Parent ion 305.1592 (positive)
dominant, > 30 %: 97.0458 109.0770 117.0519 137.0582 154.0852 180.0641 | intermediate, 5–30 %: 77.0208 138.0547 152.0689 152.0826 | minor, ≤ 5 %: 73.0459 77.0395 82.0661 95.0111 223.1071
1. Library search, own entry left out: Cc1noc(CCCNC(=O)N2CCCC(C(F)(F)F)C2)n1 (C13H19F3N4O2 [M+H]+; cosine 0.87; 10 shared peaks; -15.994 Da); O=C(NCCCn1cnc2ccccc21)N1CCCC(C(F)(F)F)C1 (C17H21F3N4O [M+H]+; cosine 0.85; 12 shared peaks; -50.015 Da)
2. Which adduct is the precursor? [M+H]+
3. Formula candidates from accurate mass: C9H21N8O2P (-1.9 ppm), C13H19F3N4O (+2.7 ppm), C15H25FO3S (+3.5 ppm), C7H22ClFN8O2 (-6.3 ppm); 22 CHNOPSFCl formulas within 10 ppm
4. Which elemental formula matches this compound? C13H19F3N4O
5. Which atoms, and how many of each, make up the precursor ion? C13H20F3N4O+
6. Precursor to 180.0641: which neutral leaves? C6H11N3
7. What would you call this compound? N-[2-(1-methyl-1H-pyrazol-4-yl)ethyl]-3-(trifluoromethyl)piperidine-1-carboxamide
8. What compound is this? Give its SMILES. Cn1cc(CCNC(=O)N2CCCC(C(F)(F)F)C2)cn1
9. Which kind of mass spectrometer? Bruker timsTOF Pro 2
10. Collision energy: 40 eV
11. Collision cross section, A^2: 160.6
